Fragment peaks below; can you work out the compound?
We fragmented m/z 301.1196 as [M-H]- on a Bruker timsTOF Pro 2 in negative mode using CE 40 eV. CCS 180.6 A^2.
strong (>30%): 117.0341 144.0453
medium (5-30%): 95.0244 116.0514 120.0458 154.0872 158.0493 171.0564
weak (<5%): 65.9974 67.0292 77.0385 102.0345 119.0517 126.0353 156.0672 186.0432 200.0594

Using [M-H]-, the arithmetic 301.1196 + 1.0073 gives 302.1269 Da for M.
Of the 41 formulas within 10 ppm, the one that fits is C16H18N2O4 (+0.7 ppm, RDBE 9).
Assign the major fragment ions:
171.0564 C10H7N2O-, loss of C6H10O3
158.0493 C9H6N2O-, loss of C7H11O3
144.0453 C9H6NO-, loss of C7H11NO3
116.0514 C8H6N-, loss of C8H11NO4
95.0244 C4H3N2O-, loss of C12H14O3
Annotated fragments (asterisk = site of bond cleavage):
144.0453 *c1coc(-c2ccccc2)n1
Identified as 3,3-dimethyl-2-[(2-phenyl-1,3-oxazol-4-yl)formamido]butanoic acid (C16H18N2O4); SMILES: CC(C)(C)C(NC(=O)c1coc(-c2ccccc2)n1)C(=O)O
